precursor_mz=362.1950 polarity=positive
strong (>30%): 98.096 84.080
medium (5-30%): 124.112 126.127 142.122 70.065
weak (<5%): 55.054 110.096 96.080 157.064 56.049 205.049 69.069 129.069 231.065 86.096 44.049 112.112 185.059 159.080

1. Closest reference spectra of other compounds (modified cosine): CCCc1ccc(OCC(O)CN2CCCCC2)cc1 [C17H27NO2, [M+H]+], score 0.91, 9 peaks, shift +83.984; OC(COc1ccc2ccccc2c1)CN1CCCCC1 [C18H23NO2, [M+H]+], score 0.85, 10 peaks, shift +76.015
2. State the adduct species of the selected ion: [M+H]+
3. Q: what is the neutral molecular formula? C20H27NO5
4. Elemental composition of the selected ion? C20H28NO5+
5. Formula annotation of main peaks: 142.122 C8H16NO+; 126.127 C8H16N+; 124.112 C8H14N+; 98.096 C6H12N+; 84.080 C5H10N+
6. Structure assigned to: Ethyl 4-(2-hydroxy-3-(1-piperidinyl)propoxy)-3-methyl-1-benzofuran-2-carboxylate
7. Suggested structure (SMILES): CCOC(=O)c1oc2cccc(OCC(O)CN3CCCCC3)c2c1C
8. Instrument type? Orbitrap ID-X
9. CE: 60% (normalized)
